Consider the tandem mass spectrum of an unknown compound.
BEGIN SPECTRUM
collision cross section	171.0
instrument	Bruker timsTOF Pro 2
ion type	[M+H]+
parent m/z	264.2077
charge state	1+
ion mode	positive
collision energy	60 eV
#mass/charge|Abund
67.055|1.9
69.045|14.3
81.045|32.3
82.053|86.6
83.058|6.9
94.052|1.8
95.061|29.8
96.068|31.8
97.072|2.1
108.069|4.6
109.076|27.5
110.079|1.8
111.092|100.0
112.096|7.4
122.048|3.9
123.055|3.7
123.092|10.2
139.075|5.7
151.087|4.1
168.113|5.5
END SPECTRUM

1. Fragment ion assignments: 123.092 C7H11N2+, 111.092 C6H11N2+, 109.076 C6H9N2+, 96.068 C5H8N2+, 95.061 C5H7N2+, 82.053 C4H6N2+, 81.045 C4H5N2+, 69.045 C3H5N2+
2. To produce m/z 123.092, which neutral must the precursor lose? C8H15NO
3. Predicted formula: C15H25N3O
4. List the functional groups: amide, imidazole
5. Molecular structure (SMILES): CCCc1nccn1CC(=O)NC1CCCCCC1
